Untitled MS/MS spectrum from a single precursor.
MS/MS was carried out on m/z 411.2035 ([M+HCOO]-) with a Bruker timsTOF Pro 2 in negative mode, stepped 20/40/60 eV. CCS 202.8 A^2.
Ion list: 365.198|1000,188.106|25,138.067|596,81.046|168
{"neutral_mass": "366.2056", "precursor_ion": "C22H27N4O4-", "fragments": "365.198 C21H25N4O2-; 138.067 C6H8N3O-; 81.046 C4H5N2-", "neutral_losses": "CH2O2 (formic acid from the adduct) to 365.198", "formula": "C21H26N4O2", "rdbe": "11", "groups": "amide; benzene ring; pyrazole", "smiles": "Cc1cc(C(=O)N(C)C2CN(C(=O)CC3CC3Cc3ccccc3)C2)[nH]n1"}
